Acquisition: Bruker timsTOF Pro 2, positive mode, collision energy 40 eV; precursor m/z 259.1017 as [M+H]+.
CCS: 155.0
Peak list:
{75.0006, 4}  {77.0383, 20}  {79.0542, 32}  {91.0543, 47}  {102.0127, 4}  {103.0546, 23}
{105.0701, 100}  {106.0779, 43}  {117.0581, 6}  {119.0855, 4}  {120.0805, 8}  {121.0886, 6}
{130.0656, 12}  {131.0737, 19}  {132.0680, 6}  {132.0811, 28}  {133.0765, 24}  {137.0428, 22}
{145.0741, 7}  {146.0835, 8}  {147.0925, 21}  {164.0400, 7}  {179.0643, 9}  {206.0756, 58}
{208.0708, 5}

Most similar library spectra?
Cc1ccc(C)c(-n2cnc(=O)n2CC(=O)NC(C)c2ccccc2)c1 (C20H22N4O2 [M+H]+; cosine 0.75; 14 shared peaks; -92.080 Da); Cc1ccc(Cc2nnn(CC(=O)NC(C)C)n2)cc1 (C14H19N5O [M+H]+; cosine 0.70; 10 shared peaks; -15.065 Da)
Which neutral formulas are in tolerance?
C13H14N4S (+2.0 ppm), C9H19FO5S (+2.7 ppm), C12H18O4S (+7.1 ppm), C15H12F2N2 (-9.4 ppm); 24 CHNOPSFCl formulas within 10 ppm
MolecularFormula:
C13H14N4S
Write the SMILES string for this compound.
Cc1ccc(C)c(-n2cnnc2SCCC#N)c1
Identify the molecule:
3-{[4-(2,5-dimethylphenyl)-4H-1,2,4-triazol-3-yl]sulfanyl}propanenitrile
